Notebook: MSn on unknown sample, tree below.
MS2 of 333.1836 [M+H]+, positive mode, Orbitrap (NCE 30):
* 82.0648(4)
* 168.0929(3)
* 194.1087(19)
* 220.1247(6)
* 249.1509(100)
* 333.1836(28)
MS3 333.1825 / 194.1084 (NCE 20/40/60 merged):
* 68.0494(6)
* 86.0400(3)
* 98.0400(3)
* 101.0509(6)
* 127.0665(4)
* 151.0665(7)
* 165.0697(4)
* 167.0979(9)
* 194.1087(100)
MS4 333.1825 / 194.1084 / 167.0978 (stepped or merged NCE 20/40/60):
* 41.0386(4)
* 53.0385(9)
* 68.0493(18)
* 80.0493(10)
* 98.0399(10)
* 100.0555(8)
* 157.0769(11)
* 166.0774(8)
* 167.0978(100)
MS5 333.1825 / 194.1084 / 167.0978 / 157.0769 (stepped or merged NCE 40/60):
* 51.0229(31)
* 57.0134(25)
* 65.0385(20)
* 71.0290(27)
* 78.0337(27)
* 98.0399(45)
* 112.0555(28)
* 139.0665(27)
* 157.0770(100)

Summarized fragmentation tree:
C16H22FN6O+, minus C6H9N3O gives C10H13FN3+, minus CHN gives C9H12FN2+
Question: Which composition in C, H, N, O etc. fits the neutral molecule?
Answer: C16H21FN6O
Question: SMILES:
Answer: Cc1nnc(CN2CCN(c3nc(C4CC4)nc(C)c3F)CC2)o1
